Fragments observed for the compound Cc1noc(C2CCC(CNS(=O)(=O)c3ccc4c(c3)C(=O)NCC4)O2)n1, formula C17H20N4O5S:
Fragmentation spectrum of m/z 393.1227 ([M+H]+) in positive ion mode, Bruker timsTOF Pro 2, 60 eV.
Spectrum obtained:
146.0606:100[C9H8NO+] 118.0654:76[C8H8N+] 91.0542:23[C7H7+] 117.0575:9[C8H7N+] 165.0009:7[C8H5O2S+] 148.0735:4 210.0224:4[C9H8NO3S+] 83.0490:3[C5H7O+] 93.0334:3 111.0555:3[C5H7N2O+] 65.0387:3[C5H5+] 82.0650:3[C5H8N+] 227.0492:3 85.0399:2[C3H5N2O+] 209.0383:2 80.0493:2[C5H6N+]
Ion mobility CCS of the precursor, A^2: 181.5
